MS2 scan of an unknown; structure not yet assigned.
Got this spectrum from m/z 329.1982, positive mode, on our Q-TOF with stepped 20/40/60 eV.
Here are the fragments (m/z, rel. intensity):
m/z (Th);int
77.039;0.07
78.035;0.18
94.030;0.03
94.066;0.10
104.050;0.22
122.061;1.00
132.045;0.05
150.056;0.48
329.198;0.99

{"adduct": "[M+H]+", "formula": "C18H24N4O2", "smiles": "C(=O)(c1ncccc1OCC)N1CCC(c2cnn(CC)c2)CC1"}
